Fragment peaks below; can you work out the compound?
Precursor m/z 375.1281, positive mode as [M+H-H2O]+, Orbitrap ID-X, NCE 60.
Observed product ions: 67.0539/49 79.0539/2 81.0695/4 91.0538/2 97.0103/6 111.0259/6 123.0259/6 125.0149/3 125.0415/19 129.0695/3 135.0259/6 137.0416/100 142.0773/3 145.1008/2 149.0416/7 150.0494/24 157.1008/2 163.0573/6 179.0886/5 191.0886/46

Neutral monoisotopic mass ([M+H-H2O]+): 375.1281 + 17.0033 = 392.1314 Da
Of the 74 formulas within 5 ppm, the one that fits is C20H25ClN2O2S (-2.9 ppm, RDBE 9).
Reading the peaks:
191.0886 C12H15S+, loss of C8H9ClN2O
163.0573 C10H11S+, loss of C10H13ClN2O
150.0494 C9H10S+, loss of C11H14ClN2O
149.0416 C9H9S+, loss of C11H15ClN2O
137.0416 C8H9S+, loss of C12H15ClN2O
125.0415 C7H9S+, loss of C13H15ClN2O
123.0259 C7H7S+, loss of C13H17ClN2O
97.0103 C5H5S+, loss of C15H19ClN2O
67.0539 C5H7+, loss of C15H17ClN2OS
What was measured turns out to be CC(O)c1ccc(C2(CNC(=O)NCc3ccc(Cl)cc3)CCCC2)s1, i.e. C20H25ClN2O2S.
